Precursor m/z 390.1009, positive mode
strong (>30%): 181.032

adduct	[M+H]+
neutral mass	389.0933
candidate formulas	C11H21ClFN5O5S (+0.1 ppm), C19H19NO6S (+0.8 ppm), C13H20F4N3O2PS (-3.5 ppm), C15H18F2N3O5P (-4.1 ppm), C17H16ClF4N3O (+4.7 ppm); 71 CHNOPSFCl formulas within 5 ppm
formula	C19H19NO6S
fragments	181.032 C9H9O2S+
class	Benzene and substituted derivatives / Anilides
smiles	COC(=O)c1ccc(C(=O)OC)c(NC(=O)c2ccc(SC)cc2OC)c1
instrument	Orbitrap ID-X
collision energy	NCE 20
